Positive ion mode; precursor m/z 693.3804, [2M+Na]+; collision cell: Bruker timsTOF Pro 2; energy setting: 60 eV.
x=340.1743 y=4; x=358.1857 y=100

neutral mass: 335.1957
formula: C16H25N5O3
precursor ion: C32H50N10NaO6+
